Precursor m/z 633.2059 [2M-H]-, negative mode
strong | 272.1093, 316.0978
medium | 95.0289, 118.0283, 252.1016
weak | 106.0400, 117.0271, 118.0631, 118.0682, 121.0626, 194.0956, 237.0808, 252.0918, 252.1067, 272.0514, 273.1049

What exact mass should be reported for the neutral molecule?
317.1063
Formula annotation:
C17H16FNO4
Peak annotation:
272.1093 C16H15FNO2-, 252.1016 C16H14NO2-, 118.0283 C7H4NO-, 95.0289 C6H4F-
What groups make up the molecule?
carboxylic acid, amide, methoxy, benzene ring, aryl fluoride
Report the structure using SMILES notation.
COc1ccccc1CCNC(=O)c1ccc(C(=O)O)cc1F
MS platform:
Bruker timsTOF Pro 2
Which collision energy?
40 eV
CCS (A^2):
254.0
